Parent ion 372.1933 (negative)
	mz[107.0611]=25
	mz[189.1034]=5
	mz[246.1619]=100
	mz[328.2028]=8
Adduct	[M-H]-
Formula	C20H27N3O4
Fragments	328.2028 C19H26N3O2-, 246.1619 C14H20N3O-, 107.0611 C6H7N2-
Groups	carboxylic acid, amide, tertiary amine, benzene ring
Smiles	O=C(CN1CCCCCC1)Nc1cccc(NC(=O)C2(C(=O)O)CCC2)c1
Name	1-({3-[2-(azepan-1-yl)acetamido]phenyl}carbamoyl)cyclobutane-1-carboxylic acid
Instrument	Bruker timsTOF Pro 2
Collision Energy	stepped 20/40/60 eV
Ccs	214.7
